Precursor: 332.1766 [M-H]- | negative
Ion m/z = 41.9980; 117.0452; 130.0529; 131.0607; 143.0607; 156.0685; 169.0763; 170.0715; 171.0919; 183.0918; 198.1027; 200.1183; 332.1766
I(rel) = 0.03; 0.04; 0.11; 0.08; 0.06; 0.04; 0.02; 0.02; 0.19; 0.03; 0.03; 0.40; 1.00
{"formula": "C21H23N3O", "fragments": "200.1183 C12H14N3-, 171.0919 C11H11N2-, 143.0607 C9H7N2-, 131.0607 C8H7N2-, 130.0529 C8H6N2-", "name": "2-[1-(3,4-dimethylbenzoyl)piperidin-3-yl]-1H-1,3-benzodiazole", "smiles": "Cc1ccc(C(=O)N2CCCC(c3nc4ccccc4[nH]3)C2)cc1C", "instrument": "Orbitrap ID-X", "collision_energy": "stepped or merged NCE 20/60"}
